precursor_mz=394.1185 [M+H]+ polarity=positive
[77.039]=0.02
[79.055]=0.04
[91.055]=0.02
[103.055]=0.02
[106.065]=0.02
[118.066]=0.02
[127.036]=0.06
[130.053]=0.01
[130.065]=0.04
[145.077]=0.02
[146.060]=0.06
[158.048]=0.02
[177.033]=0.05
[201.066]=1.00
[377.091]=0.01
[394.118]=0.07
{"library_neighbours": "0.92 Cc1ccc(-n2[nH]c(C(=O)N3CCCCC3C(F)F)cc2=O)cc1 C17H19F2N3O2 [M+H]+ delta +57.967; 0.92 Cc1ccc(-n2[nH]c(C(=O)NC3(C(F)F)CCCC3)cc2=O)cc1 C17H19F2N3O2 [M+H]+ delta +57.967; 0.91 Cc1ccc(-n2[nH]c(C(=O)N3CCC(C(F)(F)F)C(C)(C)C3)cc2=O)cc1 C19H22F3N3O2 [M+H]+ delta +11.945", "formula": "C19H15F4N3O2", "precursor_ion": "C19H16F4N3O2+", "fragments": "201.066 C11H9N2O2+, 177.033 C8H5F4+, 79.055 C6H7+", "diagnostic_ions": "91.055 = benzyl/tropylium; 77.039 = phenyl", "name": "1-(4-methylphenyl)-5-oxo-N-[2,2,2-trifluoro-1-(4-fluorophenyl)ethyl]-2,5-dihydro-1H-pyrazole-3-carboxamide", "smiles": "Cc1ccc(-n2[nH]c(C(=O)NC(c3ccc(F)cc3)C(F)(F)F)cc2=O)cc1", "instrument": "Bruker timsTOF Pro 2", "collision_energy": "stepped 20/40/60 eV", "ccs": "196.8"}
